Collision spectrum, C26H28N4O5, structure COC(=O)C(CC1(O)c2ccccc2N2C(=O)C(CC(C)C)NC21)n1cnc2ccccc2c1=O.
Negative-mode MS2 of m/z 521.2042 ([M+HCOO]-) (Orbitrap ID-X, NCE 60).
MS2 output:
> 30 %: 145.040 [C8H5N2O-]
5–30 %: 132.045 [C8H6NO-]; 44.998 [CHO2-]
≤ 5 %: 155.058; 112.004; 266.128
